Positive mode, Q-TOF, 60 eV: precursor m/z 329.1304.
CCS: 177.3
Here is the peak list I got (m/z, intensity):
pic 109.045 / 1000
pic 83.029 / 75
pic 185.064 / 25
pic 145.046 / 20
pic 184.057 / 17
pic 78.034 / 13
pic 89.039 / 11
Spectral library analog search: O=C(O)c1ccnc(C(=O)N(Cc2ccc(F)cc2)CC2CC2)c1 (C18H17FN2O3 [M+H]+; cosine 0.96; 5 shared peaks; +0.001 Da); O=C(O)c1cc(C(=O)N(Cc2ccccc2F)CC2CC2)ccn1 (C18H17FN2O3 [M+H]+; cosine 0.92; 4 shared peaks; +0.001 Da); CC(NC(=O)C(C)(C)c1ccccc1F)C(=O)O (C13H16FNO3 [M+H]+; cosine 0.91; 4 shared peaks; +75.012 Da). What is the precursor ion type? [M+H]+. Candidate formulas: C18H17FN2O3 (+2.4 ppm), C13H26ClFN2S2 (+6.5 ppm), C12H26Cl2N4S (-7.3 ppm), C13H26ClO5P (+7.6 ppm), C15H21FN2O3S (-7.8 ppm); 62 CHNOPSFCl formulas within 10 ppm. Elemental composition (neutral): C18H17FN2O3. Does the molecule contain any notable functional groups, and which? carboxylic acid; amide; benzene ring; pyridine; aryl fluoride. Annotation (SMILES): O=C(O)c1cc(C(=O)N(Cc2ccc(F)cc2)CC2CC2)ccn1. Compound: 4-[(cyclopropylmethyl)[(4-fluorophenyl)methyl]carbamoyl]pyridine-2-carboxylic acid.
